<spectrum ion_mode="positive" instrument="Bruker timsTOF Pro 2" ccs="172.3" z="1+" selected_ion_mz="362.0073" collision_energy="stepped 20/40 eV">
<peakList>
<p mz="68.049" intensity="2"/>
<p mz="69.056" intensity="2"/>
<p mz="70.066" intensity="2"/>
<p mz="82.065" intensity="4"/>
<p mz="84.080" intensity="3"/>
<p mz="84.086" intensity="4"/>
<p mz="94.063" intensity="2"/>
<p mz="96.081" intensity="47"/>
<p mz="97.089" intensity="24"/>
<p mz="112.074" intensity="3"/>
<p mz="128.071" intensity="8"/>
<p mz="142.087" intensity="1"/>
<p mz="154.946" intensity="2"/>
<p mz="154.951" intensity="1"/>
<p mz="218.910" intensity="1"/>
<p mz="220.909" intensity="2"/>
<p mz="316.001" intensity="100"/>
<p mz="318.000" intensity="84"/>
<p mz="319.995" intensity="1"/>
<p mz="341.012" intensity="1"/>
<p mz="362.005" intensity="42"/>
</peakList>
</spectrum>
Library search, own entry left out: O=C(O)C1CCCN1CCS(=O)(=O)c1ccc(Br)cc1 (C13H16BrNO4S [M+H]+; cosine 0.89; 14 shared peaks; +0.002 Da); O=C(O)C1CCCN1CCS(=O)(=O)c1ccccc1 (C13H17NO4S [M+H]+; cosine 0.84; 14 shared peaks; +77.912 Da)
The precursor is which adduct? [M+H]+
Chemical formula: C13H16BrNO4S
Major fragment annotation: 316.001 C12H15BrNO2S+; 128.071 C6H10NO2+; 97.089 C6H11N+; 96.081 C6H10N+; 82.065 C5H8N+
Functional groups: carboxylic acid; sulfone; tertiary amine; benzene ring; pyrrolidine; aryl bromide
What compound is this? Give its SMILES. O=C(O)C1CCCN1CCS(=O)(=O)c1cccc(Br)c1
